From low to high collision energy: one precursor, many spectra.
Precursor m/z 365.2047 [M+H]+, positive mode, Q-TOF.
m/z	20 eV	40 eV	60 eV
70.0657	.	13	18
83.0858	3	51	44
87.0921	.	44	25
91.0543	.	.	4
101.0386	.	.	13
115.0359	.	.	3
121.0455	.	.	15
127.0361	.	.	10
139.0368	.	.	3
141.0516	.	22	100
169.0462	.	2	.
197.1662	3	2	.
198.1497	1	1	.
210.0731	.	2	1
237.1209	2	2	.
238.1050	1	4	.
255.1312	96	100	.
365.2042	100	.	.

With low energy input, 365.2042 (C20H27F2N2O2+) is the prominent product ion; with high energy input, 141.0516 (C8H7F2+) is.
- Formula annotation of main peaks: 255.1312 C13H17F2N2O+, 141.0516 C8H7F2+, 127.0361 C7H5F2+, 101.0386 C8H5+, 87.0921 C4H11N2+, 83.0858 C6H11+, 70.0657 C4H8N+
- Formula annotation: C20H26F2N2O2
- Connectivity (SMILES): O=C(CCc1cccc(F)c1F)NC1CCN(C(=O)C2CCCCC2)C1
